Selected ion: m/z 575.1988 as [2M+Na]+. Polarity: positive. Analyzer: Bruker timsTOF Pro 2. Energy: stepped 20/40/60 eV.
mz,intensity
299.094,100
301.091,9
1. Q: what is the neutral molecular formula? C13H16N4OS
2. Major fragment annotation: 299.094 C13H16N4NaOS+
